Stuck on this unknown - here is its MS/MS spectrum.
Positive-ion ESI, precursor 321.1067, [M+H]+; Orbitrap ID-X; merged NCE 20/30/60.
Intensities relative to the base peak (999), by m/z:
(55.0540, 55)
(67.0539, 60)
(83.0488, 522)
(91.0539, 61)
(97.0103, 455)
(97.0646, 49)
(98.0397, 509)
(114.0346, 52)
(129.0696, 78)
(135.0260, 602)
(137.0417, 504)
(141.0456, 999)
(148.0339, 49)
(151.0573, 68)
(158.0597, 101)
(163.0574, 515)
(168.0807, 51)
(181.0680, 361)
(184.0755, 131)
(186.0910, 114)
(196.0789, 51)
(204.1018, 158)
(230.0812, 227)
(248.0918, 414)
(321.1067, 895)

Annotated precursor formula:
C16H18FN2O2S+
Fragment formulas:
141.0456 C6H6FN2O+; 135.0260 C8H7S+; 83.0488 C5H7O+
What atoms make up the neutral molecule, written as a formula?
C16H17FN2O2S
Annotation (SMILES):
O=C(NC(c1cccs1)C1CCOCC1)c1cncc(F)c1
